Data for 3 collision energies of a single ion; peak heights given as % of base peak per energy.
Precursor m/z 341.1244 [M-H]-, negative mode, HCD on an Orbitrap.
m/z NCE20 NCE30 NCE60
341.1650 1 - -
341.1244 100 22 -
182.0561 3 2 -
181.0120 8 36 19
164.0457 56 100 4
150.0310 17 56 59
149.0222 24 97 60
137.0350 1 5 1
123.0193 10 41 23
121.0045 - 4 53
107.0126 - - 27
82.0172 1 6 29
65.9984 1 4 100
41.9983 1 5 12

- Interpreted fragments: 164.0457 C7H6N3O2-; 150.0310 C6H4N3O2-; 149.0222 C6H3N3O2-; 121.0045 C5HN2O2-; 107.0126 C4HN3O-; 41.9983 CNO-
- Write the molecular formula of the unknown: C17H18N4O4
- Report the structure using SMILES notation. CCOc1ccc(CNC(=O)Cn2cnc3onc(C)c3c2=O)cc1
- Compound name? N-[(4-ETHOXYPHENYL)METHYL]-2-{3-METHYL-4-OXO-4H,5H-[1,2]OXAZOLO[5,4-D]PYRIMIDIN-5-YL}ACETAMIDE
